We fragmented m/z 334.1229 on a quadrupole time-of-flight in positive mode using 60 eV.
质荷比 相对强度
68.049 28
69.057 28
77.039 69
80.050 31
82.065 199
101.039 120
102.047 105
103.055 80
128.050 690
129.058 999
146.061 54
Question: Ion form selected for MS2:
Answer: [M+H]+
Question: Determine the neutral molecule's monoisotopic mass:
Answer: 333.1147
Question: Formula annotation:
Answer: C16H19N3O3S
Question: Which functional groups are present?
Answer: amide; sulfonamide; benzene ring; pyridine; piperidine
Question: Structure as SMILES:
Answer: C(C(N)=O)C1CCN(S(=O)(=O)c2cccc3ccncc23)CC1
